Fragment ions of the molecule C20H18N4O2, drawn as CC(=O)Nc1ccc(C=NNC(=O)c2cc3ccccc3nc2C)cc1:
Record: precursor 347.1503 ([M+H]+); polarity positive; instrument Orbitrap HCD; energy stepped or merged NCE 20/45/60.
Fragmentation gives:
Strong (> 30 %): [347.1498 [C20H19N4O2+]]
Medium (5–30 %): [115.0541	130.0651 [C9H8N+]	142.0651 [C10H8N+]	143.0729 [C10H9N+]	144.0807 [C10H10N+]	157.0760 [C10H9N2+]	170.0601 [C11H8NO+]	185.0710 [C11H9N2O+]]
Weak (≤ 5 %): [129.0573 [C9H7N+]	169.0761 [C11H9N2+]	187.0866 [C11H11N2O+]]
